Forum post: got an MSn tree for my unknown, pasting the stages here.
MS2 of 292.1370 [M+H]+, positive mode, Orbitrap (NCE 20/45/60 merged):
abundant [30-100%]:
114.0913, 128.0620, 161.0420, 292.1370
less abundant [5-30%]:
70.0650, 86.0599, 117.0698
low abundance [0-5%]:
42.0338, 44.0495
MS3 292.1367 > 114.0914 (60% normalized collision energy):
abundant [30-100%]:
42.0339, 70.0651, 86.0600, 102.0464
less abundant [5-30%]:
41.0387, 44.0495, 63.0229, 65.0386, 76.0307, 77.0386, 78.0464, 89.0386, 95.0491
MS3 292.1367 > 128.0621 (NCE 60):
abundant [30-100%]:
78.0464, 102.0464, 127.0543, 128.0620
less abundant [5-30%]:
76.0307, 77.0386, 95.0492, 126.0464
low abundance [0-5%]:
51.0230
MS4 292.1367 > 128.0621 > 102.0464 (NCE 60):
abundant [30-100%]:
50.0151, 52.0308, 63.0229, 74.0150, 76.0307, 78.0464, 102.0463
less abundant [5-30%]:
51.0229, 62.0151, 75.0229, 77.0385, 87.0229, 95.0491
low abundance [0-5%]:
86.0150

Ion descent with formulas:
C16H22NO2S+ -(C10H10OS)-> C6H12NO+
Chemical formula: C16H21NO2S
Structure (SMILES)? OC1CN(CCCOCCc2ccc3sccc3c2)C1
Molecule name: Edonerpic
